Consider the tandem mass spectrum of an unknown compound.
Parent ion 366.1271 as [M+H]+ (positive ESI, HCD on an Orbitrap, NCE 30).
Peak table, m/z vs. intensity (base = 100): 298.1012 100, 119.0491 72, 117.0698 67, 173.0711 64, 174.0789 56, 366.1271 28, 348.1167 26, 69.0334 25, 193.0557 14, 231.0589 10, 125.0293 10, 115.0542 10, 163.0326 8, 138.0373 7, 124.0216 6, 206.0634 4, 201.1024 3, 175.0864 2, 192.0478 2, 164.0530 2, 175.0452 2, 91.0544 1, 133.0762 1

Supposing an [M+H]+ ion, M works out to 366.1271 - 1.0073 = 365.1198 Da.
The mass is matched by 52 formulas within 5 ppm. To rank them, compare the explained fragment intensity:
C20H19N3O2S +0.1 ppm, 100%
C11H21FN7O2PS -0.2 ppm, 100%
C10H17F2N9O2S +1.2 ppm, 100%
C12H15N9O5 +0.6 ppm, 96%
Coverage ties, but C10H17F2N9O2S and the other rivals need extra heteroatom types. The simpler C20H19N3O2S is right (+0.1 ppm; RDBE 13).
Fragment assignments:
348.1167 C20H18N3OS+, loss of water (H2O)
298.1012 C16H16N3OS+, loss of C4H4O
174.0789 C10H10N2O+, loss of C10H10NOS
173.0711 C10H9N2O+, loss of C10H11NOS
69.0334 C4H5O+, loss of C16H15N3OS
Rough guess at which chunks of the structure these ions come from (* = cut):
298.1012 *Nc1ccc(SCc2nnc(-c3ccccc3C)o2)cc1
174.0789 *Cc1nnc(-c2ccccc2C)o1
173.0711 *Cc1nnc(-c2ccccc2C)o1
69.0334 *C(=O)C1CC1
Matched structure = N-[4-({[5-(2-METHYLPHENYL)-1,3,4-OXADIAZOL-2-YL]METHYL}SULFANYL)PHENYL]CYCLOPROPANECARBOXAMIDE, C20H19N3O2S, Cc1ccccc1-c1nnc(CSc2ccc(NC(=O)C3CC3)cc2)o1
How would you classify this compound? Benzenoids > Benzene and substituted derivatives > Anilides
